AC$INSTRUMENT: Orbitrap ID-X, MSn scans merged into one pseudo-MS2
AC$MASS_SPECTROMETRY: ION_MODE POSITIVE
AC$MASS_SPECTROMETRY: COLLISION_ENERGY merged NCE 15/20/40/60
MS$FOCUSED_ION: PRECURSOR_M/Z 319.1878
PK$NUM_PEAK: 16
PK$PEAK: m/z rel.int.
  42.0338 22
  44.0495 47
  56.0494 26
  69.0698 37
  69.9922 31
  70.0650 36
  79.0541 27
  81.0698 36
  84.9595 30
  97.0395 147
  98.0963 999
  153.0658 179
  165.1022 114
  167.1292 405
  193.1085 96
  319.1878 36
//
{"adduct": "[M+H]+", "neutral_mass": "318.1804", "fragments": "167.1292 C8H15N4+; 153.0658 C7H9N2O2+; 98.0963 C6H12N+", "formula": "C15H22N6O2", "groups": "urea, piperidine", "smiles": "CC(C)c1cc(NC(=O)N2CCC(Cn3ccnn3)CC2)no1"}
